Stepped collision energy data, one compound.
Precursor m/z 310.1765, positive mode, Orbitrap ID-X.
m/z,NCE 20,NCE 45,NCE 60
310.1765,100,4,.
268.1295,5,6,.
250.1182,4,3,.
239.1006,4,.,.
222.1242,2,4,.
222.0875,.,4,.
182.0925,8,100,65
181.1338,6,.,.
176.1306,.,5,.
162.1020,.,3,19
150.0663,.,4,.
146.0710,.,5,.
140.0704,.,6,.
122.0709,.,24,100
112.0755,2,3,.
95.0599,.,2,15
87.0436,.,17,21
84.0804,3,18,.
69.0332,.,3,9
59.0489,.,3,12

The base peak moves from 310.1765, C15H24N3O4+, at the lowest energy to 122.0709, C6H8N3+, at the highest.
Adduct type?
[M+H]+
Determine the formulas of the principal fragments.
182.0925 C8H12N3O2+, 162.1020 C9H12N3+, 122.0709 C6H8N3+, 87.0436 C4H7O2+, 59.0489 C3H7O+
Give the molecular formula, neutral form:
C15H23N3O4
SMILES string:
COC(=O)C1CCn2c(nnc2C2(OC(C)C)CCOC2)C1
